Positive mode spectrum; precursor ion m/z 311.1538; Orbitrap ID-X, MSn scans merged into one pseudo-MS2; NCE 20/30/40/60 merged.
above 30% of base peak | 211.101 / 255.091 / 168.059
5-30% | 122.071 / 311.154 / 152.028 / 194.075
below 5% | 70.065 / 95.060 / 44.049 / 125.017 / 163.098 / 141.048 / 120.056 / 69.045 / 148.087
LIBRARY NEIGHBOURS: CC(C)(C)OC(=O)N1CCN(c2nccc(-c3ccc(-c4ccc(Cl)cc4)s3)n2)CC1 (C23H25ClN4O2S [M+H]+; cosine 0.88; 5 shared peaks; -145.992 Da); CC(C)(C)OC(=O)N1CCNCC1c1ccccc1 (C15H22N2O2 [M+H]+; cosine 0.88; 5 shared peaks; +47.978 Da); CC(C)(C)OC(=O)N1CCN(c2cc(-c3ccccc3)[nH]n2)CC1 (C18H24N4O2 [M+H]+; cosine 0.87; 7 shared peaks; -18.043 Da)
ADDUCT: [M+H]+
FORMULA: C14H22N4O2S
FRAGMENTS: 255.091 C10H15N4O2S+, 211.101 C9H15N4S+, 194.075 C9H12N3S+, 168.059 C7H10N3S+, 152.028 C6H6N3S+, 122.071 C6H8N3+, 95.060 C5H7N2+, 70.065 C4H8N+
SMILES: CSc1nccc(N2CCN(C(=O)OC(C)(C)C)CC2)n1
